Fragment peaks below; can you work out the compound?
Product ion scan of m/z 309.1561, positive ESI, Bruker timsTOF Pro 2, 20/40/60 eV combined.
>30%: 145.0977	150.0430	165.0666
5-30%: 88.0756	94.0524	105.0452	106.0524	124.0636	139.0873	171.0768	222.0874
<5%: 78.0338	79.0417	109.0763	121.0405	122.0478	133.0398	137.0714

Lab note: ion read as [M+H]+, so M = 309.1561 - 1.0073 = 308.1488 Da.
Taking C14H20N4O4 from the 26 candidates at 10 ppm (+1.2 ppm error, RDBE 7).
Main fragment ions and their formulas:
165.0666 C8H9N2O2+, loss of C6H12N2O2
150.0430 C7H6N2O2+, loss of C7H15N2O2
145.0977 C6H13N2O2+, loss of C8H8N2O2
139.0873 C7H11N2O+, loss of C7H10N2O3
88.0756 C4H10NO+, loss of C10H11N3O3
Annotated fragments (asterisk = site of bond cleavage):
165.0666 *C(=O)Nc1cc(C)cnc1OC
145.0977 *NCC(=O)N1CCOCC1
139.0873 *Nc1cc(C)cnc1OC
88.0756 *N1CCOCC1
Answer: C14H20N4O4, COc1ncc(C)cc1NC(=O)NCC(=O)N1CCOCC1
